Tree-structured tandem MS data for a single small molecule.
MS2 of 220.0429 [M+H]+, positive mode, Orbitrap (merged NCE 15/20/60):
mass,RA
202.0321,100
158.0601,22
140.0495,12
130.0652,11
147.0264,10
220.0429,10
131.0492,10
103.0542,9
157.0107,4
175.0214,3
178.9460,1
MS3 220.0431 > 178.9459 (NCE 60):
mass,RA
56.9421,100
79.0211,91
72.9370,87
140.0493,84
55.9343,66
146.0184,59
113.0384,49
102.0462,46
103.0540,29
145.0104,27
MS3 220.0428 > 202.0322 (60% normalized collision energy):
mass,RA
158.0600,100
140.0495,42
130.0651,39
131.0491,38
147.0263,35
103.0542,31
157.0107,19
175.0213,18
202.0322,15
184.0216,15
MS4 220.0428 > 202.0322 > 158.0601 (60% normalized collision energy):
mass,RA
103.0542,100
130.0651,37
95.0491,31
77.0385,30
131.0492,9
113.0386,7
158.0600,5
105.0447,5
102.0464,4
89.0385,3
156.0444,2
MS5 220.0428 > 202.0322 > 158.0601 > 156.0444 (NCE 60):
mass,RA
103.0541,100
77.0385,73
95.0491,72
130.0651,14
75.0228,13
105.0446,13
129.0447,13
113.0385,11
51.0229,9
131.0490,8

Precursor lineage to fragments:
C11H10NO2S+ -(H2O)-> C11H8NOS+ -(CS)-> C10H8NO+ -(H2)-> C10H6NO+
- Candidate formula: C11H9NO2S
- Structure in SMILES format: O=C(O)c1ncsc1Cc1ccccc1
